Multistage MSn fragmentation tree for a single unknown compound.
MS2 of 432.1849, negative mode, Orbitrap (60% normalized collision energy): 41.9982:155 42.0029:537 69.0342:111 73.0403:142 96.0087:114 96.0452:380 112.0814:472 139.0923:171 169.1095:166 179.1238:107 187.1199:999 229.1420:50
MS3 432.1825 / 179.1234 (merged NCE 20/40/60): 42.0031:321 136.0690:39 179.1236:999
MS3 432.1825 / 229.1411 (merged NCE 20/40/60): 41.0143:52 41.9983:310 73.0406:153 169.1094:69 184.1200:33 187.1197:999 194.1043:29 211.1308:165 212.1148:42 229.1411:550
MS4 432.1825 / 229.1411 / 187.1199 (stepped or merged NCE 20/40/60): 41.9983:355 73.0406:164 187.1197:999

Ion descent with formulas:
C15H26N7O8-, minus C7H9NO6 gives C8H17N6O2-, minus CH2N2 gives C7H15N4O2-
Give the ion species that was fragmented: [M-H]-. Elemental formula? C15H27N7O8. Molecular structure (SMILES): NC(N)=NCCCC(N)C(=O)NCC(=O)NC(CC(=O)O)C(=O)NC(CO)C(=O)O. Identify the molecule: Arg-gly-asp-ser.
